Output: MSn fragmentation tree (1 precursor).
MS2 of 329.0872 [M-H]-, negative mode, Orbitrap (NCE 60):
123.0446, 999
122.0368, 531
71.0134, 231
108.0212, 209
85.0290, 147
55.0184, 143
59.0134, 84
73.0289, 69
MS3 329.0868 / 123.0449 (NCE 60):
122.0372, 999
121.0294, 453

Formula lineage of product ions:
C14H17O9-, minus C7H10O7 gives C7H7O2-
Provide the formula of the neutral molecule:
C14H18O9
What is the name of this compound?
Phaseoloidin
Identify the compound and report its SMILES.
O=C(O)Cc1cc(O)ccc1OC1OC(CO)C(O)C(O)C1O
Reported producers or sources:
Entada phaseoloides, Entada rheedei, among others
